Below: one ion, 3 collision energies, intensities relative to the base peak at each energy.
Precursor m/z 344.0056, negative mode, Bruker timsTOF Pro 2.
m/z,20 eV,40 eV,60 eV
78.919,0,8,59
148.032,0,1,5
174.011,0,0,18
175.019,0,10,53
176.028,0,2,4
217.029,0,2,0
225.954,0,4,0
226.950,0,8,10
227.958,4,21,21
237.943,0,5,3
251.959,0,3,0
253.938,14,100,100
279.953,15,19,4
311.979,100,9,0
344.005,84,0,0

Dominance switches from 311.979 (C11H8BrFN3O2-) to 253.938 (C8H2BrFN3O-) across the collision energy range.
Adduct: [M-H]-. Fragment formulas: 311.979 C11H8BrFN3O2-, 279.953 C10H4BrFN3O-, 253.938 C8H2BrFN3O-, 227.958 C7H4BrFN3-, 174.011 C8HFN3O-, 78.919 Br-. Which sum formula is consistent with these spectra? C12H13BrFN3O3. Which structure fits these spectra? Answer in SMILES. COCC(OC)C(=O)Nc1nc2cc(Br)c(F)cc2[nH]1.
